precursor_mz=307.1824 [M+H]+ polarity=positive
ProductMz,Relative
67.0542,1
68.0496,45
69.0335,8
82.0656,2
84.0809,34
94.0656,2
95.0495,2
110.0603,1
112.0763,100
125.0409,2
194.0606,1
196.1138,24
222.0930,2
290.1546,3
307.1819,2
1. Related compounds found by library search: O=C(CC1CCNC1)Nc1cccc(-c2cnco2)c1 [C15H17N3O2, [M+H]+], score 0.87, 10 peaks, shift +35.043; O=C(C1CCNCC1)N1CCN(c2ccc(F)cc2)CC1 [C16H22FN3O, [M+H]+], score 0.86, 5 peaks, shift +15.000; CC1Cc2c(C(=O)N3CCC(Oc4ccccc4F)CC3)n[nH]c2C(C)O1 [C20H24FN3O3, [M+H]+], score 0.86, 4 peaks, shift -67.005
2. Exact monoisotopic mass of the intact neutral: 306.1744
3. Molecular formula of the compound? C17H23FN2O2
4. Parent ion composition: C17H24FN2O2+
5. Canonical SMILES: O=C(CC1CCNC1)N1CCC(Oc2cccc(F)c2)CC1
6. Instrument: Bruker timsTOF Pro 2
7. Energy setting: 40 eV
8. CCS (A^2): 181.0
